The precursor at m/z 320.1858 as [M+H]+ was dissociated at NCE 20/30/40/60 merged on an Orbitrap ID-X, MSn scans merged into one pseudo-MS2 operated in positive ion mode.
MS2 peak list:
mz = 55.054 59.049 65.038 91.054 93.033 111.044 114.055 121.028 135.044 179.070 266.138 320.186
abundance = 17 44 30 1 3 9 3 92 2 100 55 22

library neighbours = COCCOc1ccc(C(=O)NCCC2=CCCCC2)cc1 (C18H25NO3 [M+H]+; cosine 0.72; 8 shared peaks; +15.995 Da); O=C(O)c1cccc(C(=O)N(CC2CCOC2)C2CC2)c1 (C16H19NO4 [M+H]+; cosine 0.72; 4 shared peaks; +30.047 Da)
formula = C18H25NO4
fragments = 266.138 C14H20NO4+; 179.070 C10H11O3+; 121.028 C7H5O2+
smiles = COCCOc1ccc(C(=O)N2CCC(OCC3CC3)C2)cc1
